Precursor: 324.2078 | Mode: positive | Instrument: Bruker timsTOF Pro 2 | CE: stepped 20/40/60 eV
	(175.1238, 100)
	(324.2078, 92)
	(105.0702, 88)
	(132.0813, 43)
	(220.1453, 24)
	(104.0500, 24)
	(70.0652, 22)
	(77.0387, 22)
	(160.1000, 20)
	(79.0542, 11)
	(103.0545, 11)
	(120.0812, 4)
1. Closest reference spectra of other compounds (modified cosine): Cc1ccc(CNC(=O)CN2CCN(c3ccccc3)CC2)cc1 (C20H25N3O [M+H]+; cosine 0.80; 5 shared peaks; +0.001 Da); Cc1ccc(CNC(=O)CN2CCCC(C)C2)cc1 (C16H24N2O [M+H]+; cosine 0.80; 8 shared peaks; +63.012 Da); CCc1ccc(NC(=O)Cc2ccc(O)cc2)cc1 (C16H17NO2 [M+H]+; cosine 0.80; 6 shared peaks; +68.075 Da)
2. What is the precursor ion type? [M+H]+
3. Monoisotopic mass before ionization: 323.1998
4. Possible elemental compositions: C12H27ClFN7 (+1.5 ppm), C20H25N3O (+2.4 ppm), C10H23F2N9O (+3.6 ppm), C12H29N5O3S (+4.4 ppm); 16 CHNOPSFCl formulas within 10 ppm
5. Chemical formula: C20H25N3O
6. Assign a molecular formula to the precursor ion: C20H26N3O+
7. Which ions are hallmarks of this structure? 77.0387 = phenyl
8. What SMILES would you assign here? CC(NC(=O)CN1CCN(c2ccccc2)CC1)c1ccccc1
